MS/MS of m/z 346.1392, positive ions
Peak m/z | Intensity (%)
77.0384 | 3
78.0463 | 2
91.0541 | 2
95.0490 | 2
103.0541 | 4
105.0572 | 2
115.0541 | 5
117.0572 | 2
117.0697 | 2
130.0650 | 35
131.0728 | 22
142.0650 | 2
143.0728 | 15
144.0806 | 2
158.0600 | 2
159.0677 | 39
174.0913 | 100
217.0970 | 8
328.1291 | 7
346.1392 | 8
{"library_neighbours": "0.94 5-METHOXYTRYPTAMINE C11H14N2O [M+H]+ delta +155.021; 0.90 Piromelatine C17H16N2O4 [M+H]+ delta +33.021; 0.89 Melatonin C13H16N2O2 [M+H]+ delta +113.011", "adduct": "[M+H]+", "candidate_formulas": "C13H23F3NO4P (+0.7 ppm), C17H19N3O5 (-1.6 ppm), C10H19N9O3S (-3.6 ppm), C11H25Cl2N5O3 (-4.4 ppm); 30 CHNOPSFCl formulas within 5 ppm", "formula": "C17H19N3O5", "class": "Azolidines", "groups": "carboxylic acid; imide; methoxy; urea; benzene ring; indole", "name": "(S)-3-(1-(2-(5-methoxy-1H-indol-3-yl)ethyl)-2,5-dioxoimidazolidin-4-yl)propanoic acid", "smiles": "COc1ccc2[nH]cc(CCN3C(=O)NC(CCC(=O)O)C3=O)c2c1", "instrument": "Orbitrap ID-X, MSn scans merged into one pseudo-MS2", "collision_energy": "merged NCE 20/30/40/60"}
